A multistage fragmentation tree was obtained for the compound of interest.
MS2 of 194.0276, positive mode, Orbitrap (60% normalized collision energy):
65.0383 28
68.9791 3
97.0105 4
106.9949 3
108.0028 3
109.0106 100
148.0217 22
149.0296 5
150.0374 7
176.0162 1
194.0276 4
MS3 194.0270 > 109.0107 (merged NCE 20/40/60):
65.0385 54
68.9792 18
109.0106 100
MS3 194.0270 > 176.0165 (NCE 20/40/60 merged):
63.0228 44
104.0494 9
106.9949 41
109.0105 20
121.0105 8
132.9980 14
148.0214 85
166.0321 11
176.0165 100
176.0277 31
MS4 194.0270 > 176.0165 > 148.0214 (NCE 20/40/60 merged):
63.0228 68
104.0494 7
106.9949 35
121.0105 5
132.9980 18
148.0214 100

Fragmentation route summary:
C9H8NO2S+ -(H2O)-> C9H6NOS+ -(CO)-> C8H6NS+
1. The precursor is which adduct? [M+H]+
2. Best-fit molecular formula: C9H7NO2S
3. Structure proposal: Cc1nc2ccc(C(=O)O)cc2s1
